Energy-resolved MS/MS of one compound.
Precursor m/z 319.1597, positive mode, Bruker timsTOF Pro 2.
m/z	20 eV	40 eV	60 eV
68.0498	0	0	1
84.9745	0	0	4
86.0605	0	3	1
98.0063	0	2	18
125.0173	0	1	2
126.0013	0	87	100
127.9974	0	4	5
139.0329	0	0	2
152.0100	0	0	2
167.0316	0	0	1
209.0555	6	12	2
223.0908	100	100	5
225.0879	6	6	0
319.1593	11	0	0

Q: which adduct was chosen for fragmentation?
[M+H]+
Give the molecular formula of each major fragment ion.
126.0013 C5H4NOS+, 98.0063 C4H4NS+
Formula:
C16H22N4OS
Molecular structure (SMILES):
Cc1cc(C)n(CC2CCCCN2C(=O)c2csc(C)n2)n1
